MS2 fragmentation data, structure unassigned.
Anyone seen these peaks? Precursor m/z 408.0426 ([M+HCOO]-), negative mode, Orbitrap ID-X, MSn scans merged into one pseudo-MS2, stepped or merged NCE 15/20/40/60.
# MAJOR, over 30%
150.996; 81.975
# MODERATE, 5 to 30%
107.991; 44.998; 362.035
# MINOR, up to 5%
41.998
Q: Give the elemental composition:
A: C16H14ClN3O3S
Q: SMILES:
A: C(Cn1cnc2ccsc2c1=O)NC(=O)c1ccc(Cl)cc1OC
